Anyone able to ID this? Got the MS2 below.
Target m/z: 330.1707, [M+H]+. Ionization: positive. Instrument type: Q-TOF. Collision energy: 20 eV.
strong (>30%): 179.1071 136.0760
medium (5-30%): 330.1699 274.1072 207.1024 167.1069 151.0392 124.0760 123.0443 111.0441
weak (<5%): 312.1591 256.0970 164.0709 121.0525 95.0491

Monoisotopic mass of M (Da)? 329.1627. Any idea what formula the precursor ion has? C19H24NO4+. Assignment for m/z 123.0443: C7H7O2+. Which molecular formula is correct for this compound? C19H23NO4. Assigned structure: COc1ccccc1NC(=O)COc1cccc(OCC(C)C)c1. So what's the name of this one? N-(2-methoxyphenyl)-2-[3-(2-methylpropoxy)phenoxy]acetamide.
